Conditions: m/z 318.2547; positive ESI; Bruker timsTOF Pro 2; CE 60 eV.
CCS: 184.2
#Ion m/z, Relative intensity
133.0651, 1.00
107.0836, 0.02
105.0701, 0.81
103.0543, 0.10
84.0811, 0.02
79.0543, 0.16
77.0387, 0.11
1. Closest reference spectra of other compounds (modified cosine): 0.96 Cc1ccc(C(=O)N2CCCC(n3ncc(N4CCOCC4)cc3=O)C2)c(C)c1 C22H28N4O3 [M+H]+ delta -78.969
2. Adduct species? [M+H]+
3. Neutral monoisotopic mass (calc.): 317.2467
4. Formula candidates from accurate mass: C19H31N3O (+2.2 ppm), C17H36NO2P (-3.0 ppm), C18H36ClNO (-3.5 ppm), C12H28FN9 (+7.1 ppm), C16H35N3OS (-8.4 ppm); 6 CHNOPSFCl formulas within 10 ppm
5. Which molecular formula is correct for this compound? C19H31N3O
6. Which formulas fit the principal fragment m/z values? 133.0651 C9H9O+, 105.0701 C8H9+, 103.0543 C8H7+, 79.0543 C6H7+, 77.0387 C6H5+
7. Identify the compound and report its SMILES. CCN1CCN(CC(C)CNC(=O)c2ccc(C)c(C)c2)CC1
8. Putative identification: N-{2-[(4-ethylpiperazin-1-yl)methyl]propyl}-3,4-dimethylbenzamide
